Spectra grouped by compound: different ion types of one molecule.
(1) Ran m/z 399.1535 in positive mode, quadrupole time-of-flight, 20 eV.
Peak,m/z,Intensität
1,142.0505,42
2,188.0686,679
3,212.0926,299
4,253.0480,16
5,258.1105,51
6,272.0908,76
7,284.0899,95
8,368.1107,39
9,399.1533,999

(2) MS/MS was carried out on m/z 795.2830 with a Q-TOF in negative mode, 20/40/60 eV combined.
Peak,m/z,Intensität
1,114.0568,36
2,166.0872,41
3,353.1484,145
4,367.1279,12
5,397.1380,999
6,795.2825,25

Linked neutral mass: 398.1462 from 399.1535 as [M+H]+; 398.1451 from 795.2830 as [2M-H]-
1. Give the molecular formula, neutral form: C19H21F3N2O4
2. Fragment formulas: from the [2M-H]- precursor, 397.1380 C19H20F3N2O4-; 353.1484 C18H20F3N2O2-; 166.0872 C9H12NO2-; 114.0568 C5H8NO2-
3. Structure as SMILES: CN1C(=O)CCC(C(=O)N2CCC(C(=O)O)C2)C1c1ccc(C(F)(F)F)cc1
